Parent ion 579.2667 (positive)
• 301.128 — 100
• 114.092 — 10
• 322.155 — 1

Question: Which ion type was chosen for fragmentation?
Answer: [2M+Na]+
Question: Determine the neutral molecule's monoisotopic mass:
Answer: 278.1379
Question: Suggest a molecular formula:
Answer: C13H18N4O3
Question: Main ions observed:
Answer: 301.128 C13H18N4NaO3+; 114.092 C6H12NO+
Question: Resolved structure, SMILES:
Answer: CCn1cc(C#N)c(=O)n(CCCC(=O)N(C)C)c1=O
Question: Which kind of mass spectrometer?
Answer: Bruker timsTOF Pro 2
Question: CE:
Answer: stepped 20/40/60 eV
Question: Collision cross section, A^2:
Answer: 233.3
